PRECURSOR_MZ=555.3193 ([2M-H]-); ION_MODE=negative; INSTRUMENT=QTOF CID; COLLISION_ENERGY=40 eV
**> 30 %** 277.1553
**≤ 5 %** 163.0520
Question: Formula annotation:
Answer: C15H22N2O3
Question: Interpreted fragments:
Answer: 277.1553 C15H21N2O3-
Question: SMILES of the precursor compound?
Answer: CCC1(CC)C(NC(=O)c2cncc(O)c2)CC1OC
